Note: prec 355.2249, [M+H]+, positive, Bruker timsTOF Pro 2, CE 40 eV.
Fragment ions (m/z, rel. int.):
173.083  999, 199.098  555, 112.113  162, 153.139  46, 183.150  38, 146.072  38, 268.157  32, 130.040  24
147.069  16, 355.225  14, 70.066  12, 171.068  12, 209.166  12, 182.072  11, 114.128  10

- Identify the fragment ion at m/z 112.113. C7H14N+
- Composition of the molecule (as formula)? C19H26N6O
- Which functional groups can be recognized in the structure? lactam, tertiary amine, pyridine, piperazine
- Annotation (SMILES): CC(C)N1CCCC(N2CCN(c3ccc4nccnc4n3)CC2)C1=O
